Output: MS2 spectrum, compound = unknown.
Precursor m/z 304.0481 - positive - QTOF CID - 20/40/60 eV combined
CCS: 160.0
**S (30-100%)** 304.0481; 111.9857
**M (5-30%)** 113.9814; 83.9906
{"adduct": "[M+H]+", "neutral_mass": "303.0402", "precursor_ion": "C10H9F3N5OS+", "fragments": "111.9857 C4H2NOS+, 83.9906 C3H2NS+", "formula": "C10H8F3N5OS", "rdbe": "8", "groups": "amide; thiazole; trifluoromethyl", "smiles": "O=C(c1cscn1)N1CCn2c(nnc2C(F)(F)F)C1"}
